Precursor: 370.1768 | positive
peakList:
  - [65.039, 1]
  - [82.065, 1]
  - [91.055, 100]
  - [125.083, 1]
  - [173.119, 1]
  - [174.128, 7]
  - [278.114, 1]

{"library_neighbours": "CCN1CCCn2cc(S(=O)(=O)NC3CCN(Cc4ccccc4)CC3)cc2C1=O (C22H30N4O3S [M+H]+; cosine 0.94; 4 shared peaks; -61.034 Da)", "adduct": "[M+H]+", "neutral_mass": "369.1689", "candidate_formulas": "C15H26F3N3O2S (-0.7 ppm), C20H23N3O4 (+1.8 ppm), C17H33ClFNS2 (-8.6 ppm); 66 CHNOPSFCl formulas within 10 ppm", "formula": "C20H23N3O4", "smiles": "O=C(COc1ccc([N+](=O)[O-])cc1)NC1CCCN(Cc2ccccc2)C1", "instrument": "Bruker timsTOF Pro 2", "collision_energy": "40 eV", "ccs": "193.4"}
